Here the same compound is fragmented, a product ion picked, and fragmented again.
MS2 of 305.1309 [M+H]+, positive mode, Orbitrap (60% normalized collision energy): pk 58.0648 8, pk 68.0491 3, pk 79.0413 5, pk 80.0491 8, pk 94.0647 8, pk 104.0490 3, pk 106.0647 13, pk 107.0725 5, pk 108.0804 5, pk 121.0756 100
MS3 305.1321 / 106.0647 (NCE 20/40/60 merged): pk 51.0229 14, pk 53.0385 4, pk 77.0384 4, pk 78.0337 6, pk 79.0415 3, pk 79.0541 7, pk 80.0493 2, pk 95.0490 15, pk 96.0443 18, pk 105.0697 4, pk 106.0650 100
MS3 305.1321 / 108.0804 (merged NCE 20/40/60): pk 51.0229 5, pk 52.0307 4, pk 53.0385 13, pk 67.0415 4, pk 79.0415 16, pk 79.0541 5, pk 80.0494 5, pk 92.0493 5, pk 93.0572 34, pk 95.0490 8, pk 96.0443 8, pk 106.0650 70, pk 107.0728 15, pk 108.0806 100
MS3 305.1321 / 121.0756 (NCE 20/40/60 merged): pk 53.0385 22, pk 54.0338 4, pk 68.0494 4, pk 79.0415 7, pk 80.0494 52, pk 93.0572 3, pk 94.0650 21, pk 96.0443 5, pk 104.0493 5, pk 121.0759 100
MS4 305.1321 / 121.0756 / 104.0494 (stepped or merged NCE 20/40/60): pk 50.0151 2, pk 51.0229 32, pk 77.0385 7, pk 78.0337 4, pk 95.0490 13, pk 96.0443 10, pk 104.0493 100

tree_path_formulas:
C16H21N2O2S+, minus C9H13NO2S gives C7H8N+
C16H21N2O2S+, minus C9H11NO2S gives C7H10N+
C16H21N2O2S+, minus C9H12O2S gives C7H9N2+, minus H3N gives C7H6N+
Q: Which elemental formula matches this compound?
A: C16H20N2O2S
Q: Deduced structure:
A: Cc1ccc(C)c(S(=O)(=O)N(C)C(C)c2cccnc2)c1
